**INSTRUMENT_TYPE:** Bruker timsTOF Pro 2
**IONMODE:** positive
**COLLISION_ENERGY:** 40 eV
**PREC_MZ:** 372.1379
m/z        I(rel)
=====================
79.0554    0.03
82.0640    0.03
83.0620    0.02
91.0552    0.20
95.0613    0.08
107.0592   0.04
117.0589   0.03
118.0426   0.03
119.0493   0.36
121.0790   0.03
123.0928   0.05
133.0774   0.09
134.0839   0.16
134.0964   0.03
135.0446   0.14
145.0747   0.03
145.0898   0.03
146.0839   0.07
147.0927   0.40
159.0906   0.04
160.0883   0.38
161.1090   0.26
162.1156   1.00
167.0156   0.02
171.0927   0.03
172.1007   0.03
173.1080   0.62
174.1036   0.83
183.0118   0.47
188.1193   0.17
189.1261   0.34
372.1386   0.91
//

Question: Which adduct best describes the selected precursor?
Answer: [M+H]+
Question: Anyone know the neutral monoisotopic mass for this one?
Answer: 371.1304
Question: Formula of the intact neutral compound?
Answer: C19H21N3O3S
Question: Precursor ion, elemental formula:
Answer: C19H22N3O3S+
Question: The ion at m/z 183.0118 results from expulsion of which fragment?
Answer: C11H15N3
Question: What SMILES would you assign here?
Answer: C1(c2ccnn2C)=CC2CCC(C1)N2S(=O)(=O)c1cccc2c1OCC2
